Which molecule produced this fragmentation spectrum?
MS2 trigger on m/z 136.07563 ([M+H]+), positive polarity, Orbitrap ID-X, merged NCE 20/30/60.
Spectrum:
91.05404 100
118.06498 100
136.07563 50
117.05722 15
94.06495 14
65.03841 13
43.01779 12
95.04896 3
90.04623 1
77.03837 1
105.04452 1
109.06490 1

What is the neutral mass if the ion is [M+H]+? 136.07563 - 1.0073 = 135.0684 Da.
A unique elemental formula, C8H9NO, is obtained at 5 ppm (-0.4 ppm; RDBE 5).
Major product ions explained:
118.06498 C8H8N+, loss of water (H2O)
117.05722 C8H7N+, loss of H3O
94.06495 C6H8N+, loss of C2H2O
91.05404 C7H7+, loss of CH3NO
43.01779 C2H3O+, loss of C6H7N
Substructure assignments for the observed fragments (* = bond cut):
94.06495 *c1ccccc1N
Structural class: Organooxygen compounds / Carbonyl compounds
Annotated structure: 2'-Aminoacetophenone (C8H9NO), c1ccc(C(C)=O)c(N)c1
